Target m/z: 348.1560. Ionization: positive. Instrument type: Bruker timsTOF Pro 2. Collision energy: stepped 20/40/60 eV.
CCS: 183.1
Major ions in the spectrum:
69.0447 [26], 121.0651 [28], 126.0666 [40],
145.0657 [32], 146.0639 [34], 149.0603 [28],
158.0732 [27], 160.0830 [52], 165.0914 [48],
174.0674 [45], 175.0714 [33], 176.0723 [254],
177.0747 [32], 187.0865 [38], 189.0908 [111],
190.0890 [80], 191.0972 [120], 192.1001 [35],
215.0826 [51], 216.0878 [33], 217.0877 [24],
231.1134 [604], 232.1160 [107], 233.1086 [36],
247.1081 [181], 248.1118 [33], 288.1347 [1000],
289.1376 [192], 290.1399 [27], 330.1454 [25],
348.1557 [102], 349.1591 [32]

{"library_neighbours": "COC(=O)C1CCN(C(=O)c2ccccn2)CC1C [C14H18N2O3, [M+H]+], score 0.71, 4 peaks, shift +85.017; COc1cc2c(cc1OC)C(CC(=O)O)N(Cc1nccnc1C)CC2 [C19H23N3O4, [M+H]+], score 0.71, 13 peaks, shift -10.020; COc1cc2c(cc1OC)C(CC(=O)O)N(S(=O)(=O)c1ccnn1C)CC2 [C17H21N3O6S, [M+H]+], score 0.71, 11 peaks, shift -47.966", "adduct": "[M+H]+", "formula": "C17H21N3O5", "fragments": "288.1347 C15H18N3O3+; 191.0972 C11H13NO2+; 190.0890 C11H12NO2+; 176.0723 C10H10NO2+; 165.0914 C10H13O2+", "smiles": "COc1cc2c(cc1OC)C(CC(=O)O)N(Cc1nonc1C)CC2", "name": "2-{6,7-dimethoxy-2-[(4-methyl-1,2,5-oxadiazol-3-yl)methyl]-1,2,3,4-tetrahydroisoquinolin-1-yl}acetic acid"}
